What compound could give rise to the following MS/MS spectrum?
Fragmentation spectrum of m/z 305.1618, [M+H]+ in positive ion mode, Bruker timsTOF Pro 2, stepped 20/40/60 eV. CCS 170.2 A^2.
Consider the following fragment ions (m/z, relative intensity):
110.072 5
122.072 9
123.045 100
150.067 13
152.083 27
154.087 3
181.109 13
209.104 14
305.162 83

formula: C15H20N4O3
smiles: Cc1cc(C)c(C(=O)N(C)CC2OCCC2c2ncn[nH]2)o1
